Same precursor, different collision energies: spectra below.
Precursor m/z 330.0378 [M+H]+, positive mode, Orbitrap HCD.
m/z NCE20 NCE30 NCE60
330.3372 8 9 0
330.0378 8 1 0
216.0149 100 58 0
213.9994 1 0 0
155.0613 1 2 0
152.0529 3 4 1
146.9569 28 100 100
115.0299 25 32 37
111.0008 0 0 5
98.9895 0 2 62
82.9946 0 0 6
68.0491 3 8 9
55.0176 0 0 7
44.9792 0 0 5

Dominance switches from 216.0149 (C8H10NO2S2+) to 146.9569 (C4H3O2S2+) across the collision energy range.
FRAGMENTS: 216.0149 C8H10NO2S2+; 146.9569 C4H3O2S2+; 115.0299 C4H4FN2O+
FORMULA: C12H12FN3O3S2
SMILES: O=S(=O)(c1cccs1)N1CCC(Oc2ncc(F)cn2)C1
